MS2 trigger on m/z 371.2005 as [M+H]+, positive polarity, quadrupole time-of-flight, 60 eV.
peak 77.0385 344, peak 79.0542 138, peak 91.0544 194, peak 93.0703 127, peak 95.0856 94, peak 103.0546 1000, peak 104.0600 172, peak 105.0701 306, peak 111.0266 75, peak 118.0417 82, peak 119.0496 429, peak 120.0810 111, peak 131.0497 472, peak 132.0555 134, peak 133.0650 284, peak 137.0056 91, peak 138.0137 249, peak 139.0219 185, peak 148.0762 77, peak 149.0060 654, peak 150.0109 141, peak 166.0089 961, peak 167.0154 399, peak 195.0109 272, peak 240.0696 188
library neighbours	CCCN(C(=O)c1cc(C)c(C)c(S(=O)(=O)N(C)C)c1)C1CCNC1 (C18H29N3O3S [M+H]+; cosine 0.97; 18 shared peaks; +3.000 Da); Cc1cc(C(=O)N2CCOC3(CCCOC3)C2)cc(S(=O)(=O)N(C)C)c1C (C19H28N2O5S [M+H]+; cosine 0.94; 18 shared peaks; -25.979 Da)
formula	C18H30N2O4S
diagnostic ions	77.0385 = phenyl
smiles	CCC(C)(CNC(=O)c1cc(C)c(C)c(S(=O)(=O)N(C)C)c1)C(C)O
name	3-(dimethylsulfamoyl)-N-(2-ethyl-3-hydroxy-2-methylbutyl)-4,5-dimethylbenzamide
